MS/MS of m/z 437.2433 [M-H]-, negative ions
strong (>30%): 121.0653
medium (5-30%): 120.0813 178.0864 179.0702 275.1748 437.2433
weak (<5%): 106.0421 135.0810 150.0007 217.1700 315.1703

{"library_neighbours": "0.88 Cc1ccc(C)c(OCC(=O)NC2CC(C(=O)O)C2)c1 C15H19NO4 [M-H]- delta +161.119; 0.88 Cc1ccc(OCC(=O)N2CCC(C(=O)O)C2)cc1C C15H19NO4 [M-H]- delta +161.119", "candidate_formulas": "C23H38ClF3O2 (-1.5 ppm), C26H34N2O4 (-2.9 ppm), C14H31F5N8O2 (+3.6 ppm), C26H40ClFS (-4.0 ppm); 42 CHNOPSFCl formulas within 5 ppm", "formula": "C26H34N2O4", "fragments": "275.1748 C16H23N2O2-; 178.0864 C10H12NO2-; 121.0653 C8H9O-; 120.0813 C8H10N-", "smiles": "Cc1ccc(C)c(OCC(=O)NC2CCCCC2NC(=O)COc2cc(C)ccc2C)c1", "instrument": "Orbitrap ID-X, MSn scans merged into one pseudo-MS2", "collision_energy": "NCE 20/30/40/60 merged"}
